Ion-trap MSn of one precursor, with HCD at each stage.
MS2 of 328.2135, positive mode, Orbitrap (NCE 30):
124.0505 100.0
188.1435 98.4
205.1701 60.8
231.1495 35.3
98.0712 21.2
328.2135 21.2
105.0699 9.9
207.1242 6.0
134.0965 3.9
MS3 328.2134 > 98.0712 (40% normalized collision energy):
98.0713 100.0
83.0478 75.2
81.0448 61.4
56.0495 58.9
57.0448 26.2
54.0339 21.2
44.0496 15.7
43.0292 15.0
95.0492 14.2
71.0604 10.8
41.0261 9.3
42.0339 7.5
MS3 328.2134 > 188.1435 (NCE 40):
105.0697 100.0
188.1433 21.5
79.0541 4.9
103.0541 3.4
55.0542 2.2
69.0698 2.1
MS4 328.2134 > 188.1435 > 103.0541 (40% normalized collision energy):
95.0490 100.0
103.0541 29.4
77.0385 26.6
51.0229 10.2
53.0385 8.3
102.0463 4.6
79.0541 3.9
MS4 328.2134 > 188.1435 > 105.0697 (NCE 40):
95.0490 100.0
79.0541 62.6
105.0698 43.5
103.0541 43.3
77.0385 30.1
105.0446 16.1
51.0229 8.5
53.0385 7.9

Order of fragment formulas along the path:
C18H26N5O+ -(C14H18N2O)-> C4H8N3+
C18H26N5O+ -(C5H8N4O)-> C13H18N+ -(C5H11N)-> C8H7+
C18H26N5O+ -(C5H8N4O)-> C13H18N+ -(C5H9N)-> C8H9+
- In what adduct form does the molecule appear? [M+H]+
- Deduce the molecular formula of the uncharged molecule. C18H25N5O
- Tentative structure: N(C(=O)Nc1ccn(C)n1)C1CCN(CCc2ccccc2)CC1
